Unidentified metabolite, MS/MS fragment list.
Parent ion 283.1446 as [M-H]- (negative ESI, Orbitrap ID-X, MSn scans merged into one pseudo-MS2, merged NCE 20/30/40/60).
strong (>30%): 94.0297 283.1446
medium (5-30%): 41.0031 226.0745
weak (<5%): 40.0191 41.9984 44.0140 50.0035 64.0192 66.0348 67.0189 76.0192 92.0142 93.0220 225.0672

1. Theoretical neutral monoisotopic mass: 284.1525
2. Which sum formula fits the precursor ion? C17H19N2O2-
3. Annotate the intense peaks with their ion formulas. 226.0745 C13H10N2O2-; 94.0297 C5H4NO-; 41.9984 CNO-
4. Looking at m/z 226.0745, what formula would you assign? C13H10N2O2-
5. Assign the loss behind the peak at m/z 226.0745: C4H9
6. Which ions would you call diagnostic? 41.9984 = cyanate
7. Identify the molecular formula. C17H20N2O2
8. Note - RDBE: 9
9. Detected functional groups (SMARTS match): amide, benzene ring, pyridine
10. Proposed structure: CC(C)(C)C(NC(=O)c1cccc(=O)[nH]1)c1ccccc1
